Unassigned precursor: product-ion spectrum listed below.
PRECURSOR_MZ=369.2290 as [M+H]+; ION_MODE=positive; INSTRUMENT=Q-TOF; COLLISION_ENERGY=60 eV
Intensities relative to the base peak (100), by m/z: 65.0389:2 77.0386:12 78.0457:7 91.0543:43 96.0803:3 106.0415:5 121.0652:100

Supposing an [M+H]+ ion, M works out to 369.2290 - 1.0073 = 368.2217 Da.
41 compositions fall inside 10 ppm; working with C21H28N4O2 (+1.4 ppm; RDBE 10).
Working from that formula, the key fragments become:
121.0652 C8H9O+, loss of C13H20N4O
106.0415 C5H4N3+, loss of C16H25NO2
96.0803 C6H10N+, loss of C15H19N3O2
91.0543 C7H7+, loss of C14H22N4O2; benzyl/tropylium
78.0457 C6H6+, loss of C15H23N4O2
77.0386 C6H5+, loss of C15H24N4O2; phenyl
Proposed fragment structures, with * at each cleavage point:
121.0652 *Cc1cccc(OC)c1
106.0415 *N(*)Cc1cncnc1
96.0803 *C1CCCN(*)CC1
91.0543 *Cc1cccc(*)c1
The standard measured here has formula C21H28N4O2 and structure COc1cccc(CN2CCCC(N(Cc3cncnc3)C(C)=O)CC2)c1.
Be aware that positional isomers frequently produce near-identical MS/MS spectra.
